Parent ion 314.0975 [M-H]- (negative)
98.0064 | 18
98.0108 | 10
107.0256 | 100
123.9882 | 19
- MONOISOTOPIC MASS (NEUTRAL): 315.1041
- What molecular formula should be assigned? C16H17N3O2S
- SMILES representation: NC(=O)c1ccsc1NC(=O)CN1CCc2ccccc2C1
- Which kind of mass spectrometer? Bruker timsTOF Pro 2
- Collision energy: 60 eV
- CCS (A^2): 177.2
